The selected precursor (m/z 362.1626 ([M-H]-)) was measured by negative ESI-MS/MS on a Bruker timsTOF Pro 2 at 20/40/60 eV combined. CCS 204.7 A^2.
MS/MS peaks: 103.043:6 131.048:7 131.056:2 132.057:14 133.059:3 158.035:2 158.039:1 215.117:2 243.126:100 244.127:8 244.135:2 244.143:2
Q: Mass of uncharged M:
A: 363.1695
Q: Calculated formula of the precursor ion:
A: C20H20N5O2-
Q: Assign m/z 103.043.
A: C7H5N-
Q: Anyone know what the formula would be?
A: C20H21N5O2
Q: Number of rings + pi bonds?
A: 13
Q: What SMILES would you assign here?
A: O=C(Nc1ccc2[nH]ncc2c1)C1CCN(C(=O)Nc2ccccc2)CC1
